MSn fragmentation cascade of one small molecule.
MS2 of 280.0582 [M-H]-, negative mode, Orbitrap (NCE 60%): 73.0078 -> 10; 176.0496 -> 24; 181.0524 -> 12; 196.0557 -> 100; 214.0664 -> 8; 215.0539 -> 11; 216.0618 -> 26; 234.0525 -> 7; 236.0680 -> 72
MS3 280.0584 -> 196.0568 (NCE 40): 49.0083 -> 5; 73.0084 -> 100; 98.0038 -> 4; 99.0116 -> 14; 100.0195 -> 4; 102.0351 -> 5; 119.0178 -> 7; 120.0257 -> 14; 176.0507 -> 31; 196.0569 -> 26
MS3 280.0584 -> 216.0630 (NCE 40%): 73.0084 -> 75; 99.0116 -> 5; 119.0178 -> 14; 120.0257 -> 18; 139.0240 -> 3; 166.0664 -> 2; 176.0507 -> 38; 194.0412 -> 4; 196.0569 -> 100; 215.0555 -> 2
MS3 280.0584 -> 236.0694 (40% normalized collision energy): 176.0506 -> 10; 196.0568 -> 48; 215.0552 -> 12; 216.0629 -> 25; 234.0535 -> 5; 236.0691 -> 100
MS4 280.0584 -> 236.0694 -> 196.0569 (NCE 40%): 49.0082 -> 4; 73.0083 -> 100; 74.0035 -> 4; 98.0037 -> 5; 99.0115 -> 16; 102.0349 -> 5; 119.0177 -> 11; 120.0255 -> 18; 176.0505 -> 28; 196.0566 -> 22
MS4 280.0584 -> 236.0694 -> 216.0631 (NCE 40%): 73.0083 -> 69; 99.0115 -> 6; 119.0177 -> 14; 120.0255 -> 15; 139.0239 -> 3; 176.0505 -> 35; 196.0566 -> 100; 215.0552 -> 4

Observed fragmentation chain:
C14H9F3NO2- -(CH2F2O2)-> C13H7FN-
C14H9F3NO2- -(CHFO2)-> C13H8F2N-
C14H9F3NO2- -(CO2)-> C13H9F3N- -(F2H2)-> C13H7FN-
C14H9F3NO2- -(CO2)-> C13H9F3N- -(FH)-> C13H8F2N-
Question: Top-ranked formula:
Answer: C14H10F3NO2
Question: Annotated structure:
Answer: O=C(O)c1ccc(Nc2ccc(C(F)(F)F)cc2)cc1
